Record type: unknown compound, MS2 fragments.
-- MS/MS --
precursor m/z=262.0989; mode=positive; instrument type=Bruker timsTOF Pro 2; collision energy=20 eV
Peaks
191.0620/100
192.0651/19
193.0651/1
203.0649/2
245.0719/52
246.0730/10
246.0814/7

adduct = [M+H]+
formula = C13H12FN3O2
name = 3-[3-(4-fluorophenyl)-6-oxo-1,6-dihydropyridazin-1-yl]propanamide
smiles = NC(=O)CCn1nc(-c2ccc(F)cc2)ccc1=O
